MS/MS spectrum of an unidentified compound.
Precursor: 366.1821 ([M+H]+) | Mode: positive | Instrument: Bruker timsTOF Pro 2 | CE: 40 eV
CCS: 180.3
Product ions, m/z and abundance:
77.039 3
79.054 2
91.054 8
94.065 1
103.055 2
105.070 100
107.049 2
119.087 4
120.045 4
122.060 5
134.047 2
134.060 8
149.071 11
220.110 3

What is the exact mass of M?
365.1739
PRECURSOR_FORMULA:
C21H24N3O3+
Assign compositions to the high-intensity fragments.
149.071 C8H9N2O+, 105.070 C8H9+, 91.054 C7H7+
m/z 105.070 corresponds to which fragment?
C8H9+
What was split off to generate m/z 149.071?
C13H15NO2
Fingerprint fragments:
91.054 = benzyl/tropylium; 77.039 = phenyl
Write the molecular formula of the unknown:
C21H23N3O3
How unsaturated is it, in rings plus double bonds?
12
Which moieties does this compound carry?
amide; methoxy; benzene ring
Compound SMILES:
c1ccc(OC)c(-c2noc(C(C)NC(=O)CC(C)c3ccccc3)n2)c1
